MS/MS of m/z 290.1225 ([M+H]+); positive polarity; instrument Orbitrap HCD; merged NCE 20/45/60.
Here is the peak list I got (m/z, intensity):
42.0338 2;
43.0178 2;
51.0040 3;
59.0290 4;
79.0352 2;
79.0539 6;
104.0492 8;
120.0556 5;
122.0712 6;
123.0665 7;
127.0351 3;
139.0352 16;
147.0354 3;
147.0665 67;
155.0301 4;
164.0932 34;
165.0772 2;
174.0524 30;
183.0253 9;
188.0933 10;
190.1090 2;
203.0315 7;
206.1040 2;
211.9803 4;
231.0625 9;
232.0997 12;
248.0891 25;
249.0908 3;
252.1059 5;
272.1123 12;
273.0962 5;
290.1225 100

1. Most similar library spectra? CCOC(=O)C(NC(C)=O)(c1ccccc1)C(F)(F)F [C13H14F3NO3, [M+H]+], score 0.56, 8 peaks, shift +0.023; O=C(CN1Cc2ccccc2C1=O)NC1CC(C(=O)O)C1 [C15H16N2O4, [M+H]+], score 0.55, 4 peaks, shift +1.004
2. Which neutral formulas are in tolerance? C11H14F3N5O (+0.6 ppm), C11H22F3NS2 (+2.2 ppm), C9H19N7S2 (+3.1 ppm), C8H21ClFN5OS (+4.4 ppm), C14H13F2N5 (+4.6 ppm); 12 CHNOPSFCl formulas within 5 ppm
3. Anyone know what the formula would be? C11H14F3N5O
4. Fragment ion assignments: 272.1123 C11H13F3N5+, 164.0932 C7H10N5+, 147.0665 C7H7N4+
5. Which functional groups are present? alcohol, pyrazole, pyrimidine, trifluoromethyl
6. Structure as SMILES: Cc1nc(NC(CO)CC(F)(F)F)c2cnn(C)c2n1
